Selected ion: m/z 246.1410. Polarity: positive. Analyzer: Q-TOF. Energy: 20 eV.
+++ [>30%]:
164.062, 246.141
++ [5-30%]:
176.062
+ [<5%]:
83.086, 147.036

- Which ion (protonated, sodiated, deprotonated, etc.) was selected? [M+H]+
- What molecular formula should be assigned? C14H16FN3
- SMILES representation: CCC(Nc1ncnc2ccc(F)cc12)C1CC1
- State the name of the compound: N-(1-cyclopropylpropyl)-6-fluoroquinazolin-4-amine
